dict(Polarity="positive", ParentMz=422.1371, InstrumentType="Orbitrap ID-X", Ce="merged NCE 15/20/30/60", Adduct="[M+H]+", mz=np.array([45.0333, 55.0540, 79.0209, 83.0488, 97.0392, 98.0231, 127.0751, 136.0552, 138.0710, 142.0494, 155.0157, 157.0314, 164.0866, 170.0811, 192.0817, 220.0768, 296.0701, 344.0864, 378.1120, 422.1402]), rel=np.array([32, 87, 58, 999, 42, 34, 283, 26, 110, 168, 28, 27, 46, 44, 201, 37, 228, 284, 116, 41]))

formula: C19H23N3O6S
groups: amide; sulfone; benzene ring; piperidine
smiles: Cc1ccc(S(=O)(=O)CCc2noc(C(=O)N3CCC4(CC3)OCCO4)n2)cc1
name: 8-{3-[2-(4-METHYLBENZENESULFONYL)ETHYL]-1,2,4-OXADIAZOLE-5-CARBONYL}-1,4-DIOXA-8-AZASPIRO[4.5]DECANE
